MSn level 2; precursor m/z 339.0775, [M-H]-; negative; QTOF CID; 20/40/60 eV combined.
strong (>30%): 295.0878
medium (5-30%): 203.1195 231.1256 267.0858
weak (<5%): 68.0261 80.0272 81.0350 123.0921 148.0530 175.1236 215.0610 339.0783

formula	C13H16N4O5S
groups	carboxylic acid, sulfonamide, piperidine, furan
smiles	Cc1cc(S(=O)(=O)N2CCCC(n3ccnn3)C2)oc1C(=O)O
